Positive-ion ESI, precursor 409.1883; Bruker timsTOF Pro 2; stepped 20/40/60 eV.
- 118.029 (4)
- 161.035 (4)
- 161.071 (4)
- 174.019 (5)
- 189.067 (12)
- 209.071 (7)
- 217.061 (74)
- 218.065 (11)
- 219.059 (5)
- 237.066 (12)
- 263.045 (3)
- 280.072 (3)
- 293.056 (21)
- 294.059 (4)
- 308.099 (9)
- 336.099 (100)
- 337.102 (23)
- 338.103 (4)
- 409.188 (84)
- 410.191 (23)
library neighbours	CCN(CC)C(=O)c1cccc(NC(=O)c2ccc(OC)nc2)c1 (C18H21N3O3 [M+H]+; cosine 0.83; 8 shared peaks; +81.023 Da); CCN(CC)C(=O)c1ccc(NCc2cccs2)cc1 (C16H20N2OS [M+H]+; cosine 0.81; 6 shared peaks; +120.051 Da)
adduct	[M+H]+
neutral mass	408.1798
candidate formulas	C22H24N4O4 (+3.1 ppm), C14H28N6O6S (+4.7 ppm), C21H27F2N2O2P (+7.8 ppm), C14H31ClF2N4O3S (+9.0 ppm); 121 CHNOPSFCl formulas within 10 ppm
formula	C22H24N4O4
fragments	336.099 C18H14N3O4+, 293.056 C16H9N2O4+, 217.061 C11H9N2O3+, 189.067 C10H9N2O2+, 174.019 C9H4NO3+
smiles	O=c1c2ccc(C(=O)Nc3cccc(C(=O)N(CC)CC)c3)cc2[nH]c(=O)n1CC
